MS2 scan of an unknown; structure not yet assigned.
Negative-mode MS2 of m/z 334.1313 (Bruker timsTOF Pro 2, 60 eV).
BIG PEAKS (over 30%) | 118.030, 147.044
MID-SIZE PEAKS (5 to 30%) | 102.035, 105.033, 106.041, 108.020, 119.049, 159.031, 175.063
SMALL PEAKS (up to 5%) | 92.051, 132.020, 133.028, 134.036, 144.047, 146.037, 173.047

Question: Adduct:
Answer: [M-H]-
Question: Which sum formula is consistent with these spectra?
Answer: C18H17N5O2
Question: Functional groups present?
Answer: tertiary amine; nitrile; benzene ring; morpholine; pyrazole; pyrimidine
Question: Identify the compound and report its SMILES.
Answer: N#Cc1cccc(C2CN(Cc3cc(=O)n4nccc4[nH]3)CCO2)c1
